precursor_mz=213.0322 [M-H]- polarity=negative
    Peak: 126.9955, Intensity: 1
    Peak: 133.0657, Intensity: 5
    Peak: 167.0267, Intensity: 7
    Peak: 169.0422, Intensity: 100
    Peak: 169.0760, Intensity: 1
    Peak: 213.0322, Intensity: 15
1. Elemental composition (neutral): C10H11ClO3
2. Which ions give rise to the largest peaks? 169.0422 C9H10ClO-; 167.0267 C9H8ClO-; 133.0657 C9H9O-
3. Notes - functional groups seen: carboxylic acid, alcohol, benzene ring, aryl chloride
4. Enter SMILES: C(O)(CC)(C(=O)O)c1cccc(Cl)c1
5. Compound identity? 2-(3-chlorophenyl)-2-hydroxybutanoic acid
6. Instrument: Orbitrap ID-X
7. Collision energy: 15% (normalized)
